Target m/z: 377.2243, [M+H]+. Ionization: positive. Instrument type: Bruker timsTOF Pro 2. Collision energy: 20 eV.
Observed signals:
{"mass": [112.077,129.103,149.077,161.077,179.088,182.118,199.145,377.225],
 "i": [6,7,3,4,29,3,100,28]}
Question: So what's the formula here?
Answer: C21H29FN2O3
Question: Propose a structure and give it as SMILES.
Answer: CC(C)C(=O)N1CCC(C(=O)NC2(c3cccc(F)c3)CCOCC2)CC1
